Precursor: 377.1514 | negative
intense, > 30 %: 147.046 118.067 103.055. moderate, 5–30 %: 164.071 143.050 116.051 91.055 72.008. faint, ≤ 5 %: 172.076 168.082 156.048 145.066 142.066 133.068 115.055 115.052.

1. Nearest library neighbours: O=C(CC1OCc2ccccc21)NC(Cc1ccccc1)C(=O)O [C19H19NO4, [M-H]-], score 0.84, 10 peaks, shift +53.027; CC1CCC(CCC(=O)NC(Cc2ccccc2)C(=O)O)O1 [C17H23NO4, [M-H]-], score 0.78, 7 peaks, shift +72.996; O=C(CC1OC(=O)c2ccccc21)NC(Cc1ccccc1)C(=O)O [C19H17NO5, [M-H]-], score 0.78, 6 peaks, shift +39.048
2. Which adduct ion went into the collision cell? [M-H]-
3. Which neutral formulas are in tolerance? C22H22N2O4 (+1.9 ppm), C21H27ClO4 (-2.9 ppm), C17H28F2N2OS2 (-6.4 ppm); 101 CHNOPSFCl formulas within 10 ppm
4. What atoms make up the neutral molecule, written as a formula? C22H22N2O4
5. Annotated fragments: 164.071 C9H10NO2-; 147.046 C9H7O2-; 143.050 C10H7O-; 118.067 C8H8N-; 116.051 C8H6N-; 103.055 C8H7-; 91.055 C7H7-; 72.008 C2H2NO2-
6. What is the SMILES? CC(=O)N1C=Cc2ccccc2C1CC(=O)NC(Cc1ccccc1)C(=O)O
7. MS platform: Bruker timsTOF Pro 2
8. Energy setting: 60 eV
9. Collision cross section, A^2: 192.2
